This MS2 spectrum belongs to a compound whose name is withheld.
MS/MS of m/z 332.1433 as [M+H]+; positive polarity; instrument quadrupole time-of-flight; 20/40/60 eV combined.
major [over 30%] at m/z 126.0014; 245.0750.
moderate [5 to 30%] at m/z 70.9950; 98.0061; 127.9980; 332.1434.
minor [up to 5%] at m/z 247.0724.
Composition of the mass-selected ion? C17H22N3O2S+
Suggest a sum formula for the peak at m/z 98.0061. C4H4NS+
Elemental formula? C17H21N3O2S
Please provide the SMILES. Cc1ncsc1C(=O)NCC(c1ccccc1)N1CCOCC1
